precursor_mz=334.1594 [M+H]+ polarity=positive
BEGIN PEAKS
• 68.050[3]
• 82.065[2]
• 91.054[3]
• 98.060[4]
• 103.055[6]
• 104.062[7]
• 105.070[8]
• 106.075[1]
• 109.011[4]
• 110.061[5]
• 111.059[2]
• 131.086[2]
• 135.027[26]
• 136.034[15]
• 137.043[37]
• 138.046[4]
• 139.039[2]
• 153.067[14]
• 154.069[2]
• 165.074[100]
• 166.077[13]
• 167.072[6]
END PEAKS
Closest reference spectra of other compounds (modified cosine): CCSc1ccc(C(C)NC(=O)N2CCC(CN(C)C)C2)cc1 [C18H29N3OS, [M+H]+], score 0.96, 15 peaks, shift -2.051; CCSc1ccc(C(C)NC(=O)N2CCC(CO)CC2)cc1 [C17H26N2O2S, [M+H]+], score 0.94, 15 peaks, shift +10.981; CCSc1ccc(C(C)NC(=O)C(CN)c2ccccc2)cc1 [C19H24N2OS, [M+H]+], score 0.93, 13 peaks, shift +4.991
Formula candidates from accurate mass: C12H18F3N7O (-1.1 ppm), C17H20F5N (+1.6 ppm), C9H25ClFN7OS (+2.2 ppm), C17H23N3O2S (+3.1 ppm), C18H24NO3P (+8.2 ppm); 46 CHNOPSFCl formulas within 10 ppm
Molecular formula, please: C17H23N3O2S
Any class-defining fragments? 91.054 = benzyl/tropylium
2D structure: C(C)(NC(=O)NCc1c(C)noc1C)c1ccc(SCC)cc1
Instrument: Bruker timsTOF Pro 2
Energy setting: 40 eV
CCS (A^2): 171.3
